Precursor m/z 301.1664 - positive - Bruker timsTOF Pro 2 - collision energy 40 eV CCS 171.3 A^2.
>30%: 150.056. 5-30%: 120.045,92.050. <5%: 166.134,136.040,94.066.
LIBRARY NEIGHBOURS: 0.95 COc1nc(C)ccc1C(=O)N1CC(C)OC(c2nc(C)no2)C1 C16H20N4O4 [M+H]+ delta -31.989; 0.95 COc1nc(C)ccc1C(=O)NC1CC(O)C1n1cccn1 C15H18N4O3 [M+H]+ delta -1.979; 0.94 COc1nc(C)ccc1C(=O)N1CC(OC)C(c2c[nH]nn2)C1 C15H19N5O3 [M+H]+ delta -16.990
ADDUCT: [M+H]+
CANDIDATE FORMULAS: C16H20N4O2 (+1.7 ppm), C13H24ClF3N2 (+3.7 ppm), C9H25N4O5P (+9.6 ppm), C14H19F3N4 (+9.8 ppm); 26 CHNOPSFCl formulas within 10 ppm
FORMULA: C16H20N4O2
GROUPS: amide; methoxy; pyridine; piperidine; imidazole
SMILES: COc1nc(C)ccc1C(=O)N1CCCC(c2ncc[nH]2)C1
